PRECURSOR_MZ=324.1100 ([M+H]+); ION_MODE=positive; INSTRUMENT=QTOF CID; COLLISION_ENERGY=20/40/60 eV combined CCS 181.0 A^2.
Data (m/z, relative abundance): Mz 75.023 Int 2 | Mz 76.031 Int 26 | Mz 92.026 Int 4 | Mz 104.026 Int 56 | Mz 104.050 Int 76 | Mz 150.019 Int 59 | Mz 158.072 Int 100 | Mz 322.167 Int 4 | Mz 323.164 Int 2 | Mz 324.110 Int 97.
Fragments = 158.072 C9H8N3+; 150.019 C7H4NO3+; 104.050 C7H6N+; 76.031 C6H4+
Formula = C16H13N5O3
Groups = amide; nitro; benzene ring
Name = 3-nitro-N-[(3-phenyl-1H-1,2,4-triazol-5-yl)methyl]benzamide
Smiles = O=C(NCc1nc(-c2ccccc2)n[nH]1)c1cccc([N+](=O)[O-])c1
